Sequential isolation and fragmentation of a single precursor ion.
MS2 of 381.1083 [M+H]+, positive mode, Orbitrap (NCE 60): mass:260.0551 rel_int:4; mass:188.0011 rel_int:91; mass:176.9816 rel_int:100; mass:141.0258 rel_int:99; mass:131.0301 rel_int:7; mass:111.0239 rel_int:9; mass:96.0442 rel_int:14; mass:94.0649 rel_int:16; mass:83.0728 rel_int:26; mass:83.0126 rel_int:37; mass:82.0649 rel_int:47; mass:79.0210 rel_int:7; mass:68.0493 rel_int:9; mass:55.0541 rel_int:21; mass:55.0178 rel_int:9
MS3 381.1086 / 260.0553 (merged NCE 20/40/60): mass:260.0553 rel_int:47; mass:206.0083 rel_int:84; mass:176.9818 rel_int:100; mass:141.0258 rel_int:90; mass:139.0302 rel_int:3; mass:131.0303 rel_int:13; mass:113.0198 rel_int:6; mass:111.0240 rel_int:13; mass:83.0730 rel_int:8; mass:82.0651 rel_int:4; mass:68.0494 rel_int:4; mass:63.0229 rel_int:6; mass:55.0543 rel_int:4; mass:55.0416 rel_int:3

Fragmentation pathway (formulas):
C18H19F2N2O3S+, minus C7H7NO gives C11H12F2NO2S+
FORMULA: C18H18F2N2O3S
NAME: 1-(2,3-difluorobenzenesulfonyl)-N-phenylpiperidine-4-carboxamide
SMILES: O=C(Nc1ccccc1)C1CCN(S(=O)(=O)c2cccc(F)c2F)CC1
